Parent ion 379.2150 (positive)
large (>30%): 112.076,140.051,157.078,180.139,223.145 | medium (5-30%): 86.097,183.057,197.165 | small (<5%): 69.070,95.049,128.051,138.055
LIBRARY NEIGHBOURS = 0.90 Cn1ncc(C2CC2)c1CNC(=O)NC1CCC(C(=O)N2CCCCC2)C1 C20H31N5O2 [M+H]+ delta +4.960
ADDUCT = [M+H]+
FORMULA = C19H27FN4O3
FRAGMENTS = 223.145 C12H19N2O2+, 183.057 C8H8FN2O2+, 157.078 C7H10FN2O+, 140.051 C7H7FNO+, 112.076 C6H10NO+
RDBE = 8
GROUPS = amide, methoxy, urea, pyridine, piperidine, aryl fluoride
SMILES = COc1ccnc(CNC(=O)NC2CCC(C(=O)N3CCCCC3)C2)c1F
INSTRUMENT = Bruker timsTOF Pro 2
COLLISION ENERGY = 40 eV
CCS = 197.7
